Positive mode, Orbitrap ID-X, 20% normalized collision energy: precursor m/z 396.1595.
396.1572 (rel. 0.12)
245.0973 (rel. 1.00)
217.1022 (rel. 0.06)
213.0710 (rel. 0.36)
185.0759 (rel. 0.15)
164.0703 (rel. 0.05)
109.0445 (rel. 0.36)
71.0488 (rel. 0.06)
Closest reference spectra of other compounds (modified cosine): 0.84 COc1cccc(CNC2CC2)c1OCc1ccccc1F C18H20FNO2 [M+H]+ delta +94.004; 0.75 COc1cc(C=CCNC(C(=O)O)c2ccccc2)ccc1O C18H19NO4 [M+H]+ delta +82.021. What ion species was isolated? [M+H]+. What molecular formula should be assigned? C23H22FNO4. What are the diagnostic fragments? 109.0445 = fluorobenzyl. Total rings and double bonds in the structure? 13. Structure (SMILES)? COc1cccc(CNCc2ccc(C(=O)O)cc2)c1OCc1ccccc1F.
